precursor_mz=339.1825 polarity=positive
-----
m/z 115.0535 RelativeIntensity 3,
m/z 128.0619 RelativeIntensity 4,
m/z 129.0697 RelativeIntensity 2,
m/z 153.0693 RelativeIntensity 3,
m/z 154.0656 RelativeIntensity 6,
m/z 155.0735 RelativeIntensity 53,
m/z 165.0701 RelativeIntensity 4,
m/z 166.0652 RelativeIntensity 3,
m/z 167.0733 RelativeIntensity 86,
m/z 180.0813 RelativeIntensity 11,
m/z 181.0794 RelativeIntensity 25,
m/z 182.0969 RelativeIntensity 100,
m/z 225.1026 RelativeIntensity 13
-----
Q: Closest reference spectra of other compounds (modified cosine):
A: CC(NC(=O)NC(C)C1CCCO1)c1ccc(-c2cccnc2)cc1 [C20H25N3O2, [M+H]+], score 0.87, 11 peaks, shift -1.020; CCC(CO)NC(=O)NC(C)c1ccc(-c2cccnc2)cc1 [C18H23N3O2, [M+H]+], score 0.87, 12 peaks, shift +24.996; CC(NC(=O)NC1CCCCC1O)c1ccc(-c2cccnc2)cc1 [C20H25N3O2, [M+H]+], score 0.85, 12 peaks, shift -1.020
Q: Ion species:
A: [M+H]+
Q: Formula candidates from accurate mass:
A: C16H31FO2S2 (+0.8 ppm), C19H22N4O2 (+2.8 ppm), C16H26ClF3N2 (+4.6 ppm), C16H32ClO3P (-7.5 ppm), C24H22N2 (-9.1 ppm); 37 CHNOPSFCl formulas within 10 ppm
Q: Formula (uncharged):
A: C19H22N4O2
Q: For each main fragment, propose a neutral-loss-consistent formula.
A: 182.0969 C13H12N+, 167.0733 C12H9N+, 155.0735 C11H9N+
Q: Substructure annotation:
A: lactam, urea, benzene ring, pyridine
Q: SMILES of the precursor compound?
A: CC(NC(=O)N1CCNC(=O)CC1)c1ccc(-c2cccnc2)cc1
Q: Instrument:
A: Bruker timsTOF Pro 2
Q: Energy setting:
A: 60 eV
Q: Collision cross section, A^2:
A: 179.6
